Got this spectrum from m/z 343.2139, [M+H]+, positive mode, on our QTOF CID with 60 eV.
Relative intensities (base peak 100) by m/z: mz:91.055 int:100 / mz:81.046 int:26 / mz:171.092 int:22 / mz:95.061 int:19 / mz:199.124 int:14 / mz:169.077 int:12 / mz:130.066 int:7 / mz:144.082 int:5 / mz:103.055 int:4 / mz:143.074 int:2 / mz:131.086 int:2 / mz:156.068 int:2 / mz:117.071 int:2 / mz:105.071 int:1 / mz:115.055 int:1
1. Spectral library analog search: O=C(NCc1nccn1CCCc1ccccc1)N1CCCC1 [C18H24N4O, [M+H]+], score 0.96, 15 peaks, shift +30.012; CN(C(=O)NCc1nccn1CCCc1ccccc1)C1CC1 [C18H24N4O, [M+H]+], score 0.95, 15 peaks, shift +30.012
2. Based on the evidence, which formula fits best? C19H26N4O2
3. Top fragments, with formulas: 199.124 C13H15N2+; 103.055 C8H7+; 95.061 C5H7N2+; 91.055 C7H7+; 81.046 C4H5N2+
4. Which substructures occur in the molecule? urea; benzene ring; morpholine; imidazole
5. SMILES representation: CC1COCCN1C(=O)NCc1nccn1CCCc1ccccc1
